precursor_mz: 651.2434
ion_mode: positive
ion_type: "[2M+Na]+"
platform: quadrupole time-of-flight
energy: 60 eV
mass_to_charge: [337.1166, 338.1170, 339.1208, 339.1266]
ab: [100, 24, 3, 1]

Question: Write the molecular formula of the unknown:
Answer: C17H18N2O4
